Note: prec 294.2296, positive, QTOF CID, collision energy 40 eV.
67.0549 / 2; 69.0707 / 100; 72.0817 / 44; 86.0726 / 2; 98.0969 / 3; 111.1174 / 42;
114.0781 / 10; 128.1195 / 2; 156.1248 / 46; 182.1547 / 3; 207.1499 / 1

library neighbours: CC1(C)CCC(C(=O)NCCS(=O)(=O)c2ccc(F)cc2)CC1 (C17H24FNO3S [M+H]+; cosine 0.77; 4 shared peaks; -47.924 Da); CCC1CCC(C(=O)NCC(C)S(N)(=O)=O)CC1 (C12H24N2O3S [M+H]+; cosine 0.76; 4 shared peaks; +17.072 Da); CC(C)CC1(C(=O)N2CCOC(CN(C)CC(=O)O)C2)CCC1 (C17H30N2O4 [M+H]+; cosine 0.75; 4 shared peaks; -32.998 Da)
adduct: [M+H]+
formula: C15H27N5O
rdbe: 5
smiles: CC(C)N(CCc1nn[nH]n1)C(=O)C1CCCCCCC1
name: N-(propan-2-yl)-N-[2-(2H-1,2,3,4-tetrazol-5-yl)ethyl]cyclooctanecarboxamide
